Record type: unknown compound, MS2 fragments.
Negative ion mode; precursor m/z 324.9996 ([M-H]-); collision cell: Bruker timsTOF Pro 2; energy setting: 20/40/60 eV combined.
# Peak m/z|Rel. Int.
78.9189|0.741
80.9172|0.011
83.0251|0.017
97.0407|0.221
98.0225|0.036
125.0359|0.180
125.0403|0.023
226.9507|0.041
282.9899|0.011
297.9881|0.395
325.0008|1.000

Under [M-H]-, neutral M equals 324.9996 + 1.0073 = 326.0069 Da.
Elemental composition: C13H12BrFN2O2, +0.8 ppm, RDBE 8.
Major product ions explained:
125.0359 C5H5N2O2-, loss of C8H6BrF
97.0407 C4H5N2O-, loss of C9H6BrFO
78.9189 Br-, loss of C13H11FN2O2; bromide
Substructure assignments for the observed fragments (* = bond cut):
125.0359 *C(=O)Nc1cnoc1C
97.0407 *Nc1cnoc1C
Our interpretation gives 3-(2-bromo-5-fluorophenyl)-N-(5-methyl-1,2-oxazol-4-yl)propanamide (C13H12BrFN2O2): Cc1oncc1NC(=O)CCc1cc(F)ccc1Br
